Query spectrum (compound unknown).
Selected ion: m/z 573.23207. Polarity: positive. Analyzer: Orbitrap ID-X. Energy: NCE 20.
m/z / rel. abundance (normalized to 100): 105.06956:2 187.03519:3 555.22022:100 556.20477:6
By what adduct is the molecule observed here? [M+H]+
Which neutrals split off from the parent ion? H3N (ammonia) to 556.20477; H2O (water) to 555.22022
What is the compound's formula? C32H30F2N4O4
Propose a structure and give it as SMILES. Cc1c(-c2c(F)cc(C(N)=O)c3[nH]c4c(c23)CCC(C(C)(C)O)C4)cccc1-n1c(=O)c2cccc(F)c2n(C)c1=O
